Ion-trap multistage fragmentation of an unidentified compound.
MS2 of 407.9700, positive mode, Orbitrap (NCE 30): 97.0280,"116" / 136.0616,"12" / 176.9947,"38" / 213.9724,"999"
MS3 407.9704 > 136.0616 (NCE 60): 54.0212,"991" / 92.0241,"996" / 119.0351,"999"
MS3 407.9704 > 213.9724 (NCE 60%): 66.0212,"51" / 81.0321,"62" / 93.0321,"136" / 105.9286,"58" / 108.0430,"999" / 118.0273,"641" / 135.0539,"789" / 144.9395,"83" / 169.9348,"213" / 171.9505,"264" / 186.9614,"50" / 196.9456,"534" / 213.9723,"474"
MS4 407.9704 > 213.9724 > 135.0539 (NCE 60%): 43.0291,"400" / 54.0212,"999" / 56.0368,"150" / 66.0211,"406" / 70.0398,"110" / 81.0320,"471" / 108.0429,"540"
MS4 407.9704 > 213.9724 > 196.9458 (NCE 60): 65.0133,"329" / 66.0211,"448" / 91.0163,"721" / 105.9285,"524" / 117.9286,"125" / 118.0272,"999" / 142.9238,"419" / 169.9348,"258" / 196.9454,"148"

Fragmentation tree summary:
C10H12BrN5O6P+ -(C5H6BrO6P)-> C5H6N5+
C10H12BrN5O6P+ -(C5H7O6P)-> C5H5BrN5+ -(Br)-> C5H5N5+
C10H12BrN5O6P+ -(C5H7O6P)-> C5H5BrN5+ -(H3N)-> C5H2BrN4+
{"adduct": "[M+H]+", "formula": "C10H11BrN5O6P", "class": "Nucleosides, nucleotides, and analogues > Purine nucleotides > Cyclic purine nucleotides", "smiles": "Nc1ncnc2c1nc(Br)n2C1OC2COP(=O)(O)OC2C1O", "name": "8-Br-cAMP"}
